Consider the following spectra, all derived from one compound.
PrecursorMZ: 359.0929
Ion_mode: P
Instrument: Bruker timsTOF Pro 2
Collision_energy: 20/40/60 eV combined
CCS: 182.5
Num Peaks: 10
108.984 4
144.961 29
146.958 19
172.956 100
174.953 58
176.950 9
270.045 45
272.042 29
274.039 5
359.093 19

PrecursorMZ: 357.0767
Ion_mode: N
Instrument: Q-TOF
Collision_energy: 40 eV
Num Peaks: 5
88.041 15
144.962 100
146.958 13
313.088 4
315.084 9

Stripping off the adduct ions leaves 358.0856 from 359.0929 as [M+H]+, 358.0840 from 357.0767 as [M-H]-.
1. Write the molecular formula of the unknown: C16H20Cl2N2O3
2. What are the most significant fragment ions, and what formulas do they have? from the [M+H]+ precursor, 270.045 C13H14Cl2NO+, 172.956 C7H3Cl2O+, 144.961 C6H3Cl2+, 108.984 C6H2Cl+
3. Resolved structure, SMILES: CN(CC(=O)O)C1CCCN(C(=O)c2ccc(Cl)c(Cl)c2)CC1
4. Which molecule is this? 2-{[1-(3,4-dichlorobenzoyl)azepan-4-yl](methyl)amino}acetic acid
